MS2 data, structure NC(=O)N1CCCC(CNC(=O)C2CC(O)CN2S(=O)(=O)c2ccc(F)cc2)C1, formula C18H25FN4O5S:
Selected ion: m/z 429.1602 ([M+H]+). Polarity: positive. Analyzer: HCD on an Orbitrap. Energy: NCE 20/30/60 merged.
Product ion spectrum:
68.0494 588 C4H6N+
113.0396 209
123.0352 285
141.1022 229 C7H13N2O+
158.9910 999 C6H4FO2S+
177.0015 48
208.1447 27 C11H18N3O+
226.0335 27 C10H9FNO2S+
236.1395 125 C12H18N3O2+
244.0439 819 C10H11FNO3S+
412.1338 350 C18H23FN3O5S+
429.1605 75 C18H26FN4O5S+
